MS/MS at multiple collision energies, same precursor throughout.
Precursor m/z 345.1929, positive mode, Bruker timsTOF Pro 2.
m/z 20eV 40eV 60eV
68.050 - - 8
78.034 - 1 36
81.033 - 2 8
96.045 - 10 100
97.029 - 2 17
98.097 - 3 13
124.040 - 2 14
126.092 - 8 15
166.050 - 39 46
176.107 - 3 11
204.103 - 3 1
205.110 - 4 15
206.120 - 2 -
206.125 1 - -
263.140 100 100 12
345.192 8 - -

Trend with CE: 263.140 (C14H19N2O3+) dominant early, 96.045 (C5H6NO+) dominant late.
1. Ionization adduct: [M+H]+
2. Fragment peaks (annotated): 263.140 C14H19N2O3+, 176.107 C11H14NO+, 166.050 C8H8NO3+, 126.092 C7H12NO+, 124.040 C6H6NO2+, 98.097 C6H12N+, 97.029 C5H5O2+, 96.045 C5H6NO+
3. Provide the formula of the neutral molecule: C18H24N4O3
4. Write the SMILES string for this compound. CC(=O)NCc1ccc(C(=O)N2CCCCC2Cn2cc(C)cn2)o1
